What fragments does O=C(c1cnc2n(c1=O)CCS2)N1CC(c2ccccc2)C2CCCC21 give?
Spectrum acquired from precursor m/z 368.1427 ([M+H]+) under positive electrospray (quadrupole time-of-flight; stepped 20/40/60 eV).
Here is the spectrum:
86.006 7
113.017 17
181.007 100
183.004 6
210.034 3
368.144 39
